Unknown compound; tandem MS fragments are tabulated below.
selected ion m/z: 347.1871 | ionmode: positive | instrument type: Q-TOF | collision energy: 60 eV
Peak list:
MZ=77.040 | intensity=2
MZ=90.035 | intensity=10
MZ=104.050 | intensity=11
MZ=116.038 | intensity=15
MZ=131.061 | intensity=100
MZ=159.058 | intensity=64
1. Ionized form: [M+H]+
2. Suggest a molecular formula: C21H22N4O
3. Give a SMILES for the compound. Cn1cnc2cc(C(=O)Nc3ccccc3N3CC4CCC3C4)ccc21
